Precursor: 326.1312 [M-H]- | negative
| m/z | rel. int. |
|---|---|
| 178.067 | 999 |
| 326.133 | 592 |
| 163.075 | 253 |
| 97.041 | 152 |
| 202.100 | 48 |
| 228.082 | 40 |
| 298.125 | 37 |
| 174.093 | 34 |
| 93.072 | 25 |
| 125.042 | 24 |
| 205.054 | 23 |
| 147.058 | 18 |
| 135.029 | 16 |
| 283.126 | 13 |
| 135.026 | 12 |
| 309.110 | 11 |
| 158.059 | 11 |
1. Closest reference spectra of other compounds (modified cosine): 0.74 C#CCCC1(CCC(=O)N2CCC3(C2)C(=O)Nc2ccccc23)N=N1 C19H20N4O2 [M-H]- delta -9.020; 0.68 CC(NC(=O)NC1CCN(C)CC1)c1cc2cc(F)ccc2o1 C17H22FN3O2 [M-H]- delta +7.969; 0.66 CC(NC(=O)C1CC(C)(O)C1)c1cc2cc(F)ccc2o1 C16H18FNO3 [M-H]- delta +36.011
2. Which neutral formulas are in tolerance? C18H18FN3O2 (+0.5 ppm), C17H23ClFNO2 (-5.1 ppm), C13H27ClNO4P (+5.7 ppm); 40 CHNOPSFCl formulas within 10 ppm
3. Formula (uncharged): C18H18FN3O2
4. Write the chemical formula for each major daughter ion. 298.125 C18H17FNO2-, 178.067 C10H9FNO-, 97.041 C4H5N2O-
5. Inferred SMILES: C#CCCC1(CCC(=O)NC(C)c2cc3cc(F)ccc3o2)N=N1
6. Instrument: Bruker timsTOF Pro 2
7. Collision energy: 20 eV
8. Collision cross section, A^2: 180.1
